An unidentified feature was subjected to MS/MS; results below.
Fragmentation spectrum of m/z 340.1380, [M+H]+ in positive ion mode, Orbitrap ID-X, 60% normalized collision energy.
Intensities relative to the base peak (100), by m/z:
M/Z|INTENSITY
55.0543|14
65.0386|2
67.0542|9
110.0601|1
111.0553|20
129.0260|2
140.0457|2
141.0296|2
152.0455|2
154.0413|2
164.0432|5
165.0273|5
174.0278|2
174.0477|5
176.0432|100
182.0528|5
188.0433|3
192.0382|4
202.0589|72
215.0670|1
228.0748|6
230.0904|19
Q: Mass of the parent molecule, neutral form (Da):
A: 339.1307
Q: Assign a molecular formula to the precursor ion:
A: C15H17F3N5O+
Q: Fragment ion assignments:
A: 202.0589 C8H7F3N3+; 176.0432 C6H5F3N3+; 111.0553 C5H7N2O+
Q: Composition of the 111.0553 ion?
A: C5H7N2O+
Q: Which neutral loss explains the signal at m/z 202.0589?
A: C7H10N2O
Q: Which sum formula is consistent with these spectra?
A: C15H16F3N5O
Q: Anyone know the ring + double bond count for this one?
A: 9
Q: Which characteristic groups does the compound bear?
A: aniline nitrogen, piperidine, pyrimidine, trifluoromethyl
Q: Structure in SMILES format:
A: Cc1cnc(OC2CCN(c3nccc(C(F)(F)F)n3)CC2)nc1
